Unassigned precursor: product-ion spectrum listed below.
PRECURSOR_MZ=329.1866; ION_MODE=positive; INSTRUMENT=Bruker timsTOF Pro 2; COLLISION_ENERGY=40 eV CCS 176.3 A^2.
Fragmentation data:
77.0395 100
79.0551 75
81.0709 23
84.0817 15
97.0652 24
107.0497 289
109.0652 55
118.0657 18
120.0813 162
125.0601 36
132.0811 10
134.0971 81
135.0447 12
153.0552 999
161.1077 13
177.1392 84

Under [M+H]+, neutral M equals 329.1866 - 1.0073 = 328.1793 Da.
Exam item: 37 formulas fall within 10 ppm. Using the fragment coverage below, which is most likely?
C16H25FN2O4 -1.6 ppm, 89%
C19H24N2O3 +1.9 ppm, 89%
C17H29O4P -3.1 ppm, 71%
C16H28N2O3S -8.3 ppm, 89%
Result: C19H24N2O3 (+1.9 ppm, RDBE 9). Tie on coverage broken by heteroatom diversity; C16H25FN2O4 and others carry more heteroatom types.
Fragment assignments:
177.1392 C11H17N2+, loss of C8H8O3
153.0552 C8H9O3+, loss of C11H16N2
120.0813 C8H10N+, loss of C11H15NO3
107.0497 C7H7O+, loss of C12H18N2O2
77.0395 C6H5+, loss of C13H20N2O3; phenyl
Annotation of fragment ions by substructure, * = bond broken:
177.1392 *N1CCN(c2ccccc2)C(C)C1
153.0552 *C(C)c1cc(C)c(C(=O)O)o1
107.0497 *c1oc(C(*)C)cc1C
77.0395 *c1ccccc1
Annotated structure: 3-methyl-5-[1-(3-methyl-4-phenylpiperazin-1-yl)ethyl]furan-2-carboxylic acid (C19H24N2O3), Cc1cc(C(C)N2CCN(c3ccccc3)C(C)C2)oc1C(=O)O
